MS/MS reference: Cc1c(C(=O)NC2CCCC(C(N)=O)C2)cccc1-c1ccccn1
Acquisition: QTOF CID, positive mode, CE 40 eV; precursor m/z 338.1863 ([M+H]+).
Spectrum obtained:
BEGIN PEAKS
167.0735	14 "C12H9N+",
168.0810	21 "C12H10N+",
196.0764	100 "C13H10NO+"
END PEAKS
